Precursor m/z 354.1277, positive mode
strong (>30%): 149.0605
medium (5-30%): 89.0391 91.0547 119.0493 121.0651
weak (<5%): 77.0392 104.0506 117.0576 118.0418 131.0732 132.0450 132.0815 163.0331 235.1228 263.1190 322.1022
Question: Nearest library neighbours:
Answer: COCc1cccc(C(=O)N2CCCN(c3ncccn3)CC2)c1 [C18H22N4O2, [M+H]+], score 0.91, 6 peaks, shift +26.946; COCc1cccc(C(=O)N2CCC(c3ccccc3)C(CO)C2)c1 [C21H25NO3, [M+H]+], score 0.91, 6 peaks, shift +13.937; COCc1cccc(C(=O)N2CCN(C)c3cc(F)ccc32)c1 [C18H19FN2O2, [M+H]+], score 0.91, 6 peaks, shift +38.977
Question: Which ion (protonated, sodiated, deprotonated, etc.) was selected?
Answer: [M+H]+
Question: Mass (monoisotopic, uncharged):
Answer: 353.1198
Question: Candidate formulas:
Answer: C19H19N3O2S (+1.8 ppm), C18H21ClFNO3 (+2.9 ppm), C8H19ClF3N7O3 (+4.0 ppm), C16H17F2N3O4 (+4.8 ppm), C12H21F5NO3P (+7.1 ppm); 82 CHNOPSFCl formulas within 10 ppm
Question: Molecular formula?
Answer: C19H19N3O2S
Question: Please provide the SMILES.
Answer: c1(NC(=O)c2cccc(COC)c2)nnc(-c2ccc(C)cc2C)s1
Question: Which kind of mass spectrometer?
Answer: Bruker timsTOF Pro 2
Question: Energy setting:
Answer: 40 eV
Question: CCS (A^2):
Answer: 190.9
